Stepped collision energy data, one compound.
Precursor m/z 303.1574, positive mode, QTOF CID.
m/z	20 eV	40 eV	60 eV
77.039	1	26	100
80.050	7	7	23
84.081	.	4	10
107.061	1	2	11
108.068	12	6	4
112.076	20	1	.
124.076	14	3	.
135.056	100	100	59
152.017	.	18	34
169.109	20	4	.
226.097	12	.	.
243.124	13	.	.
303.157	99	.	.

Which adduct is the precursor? [M+H]+
Empirical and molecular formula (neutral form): C14H18N6O2
Output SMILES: n1n[nH]cc1C1CN(C(=O)c2cc(C3CC3)[nH]n2)CC1OC
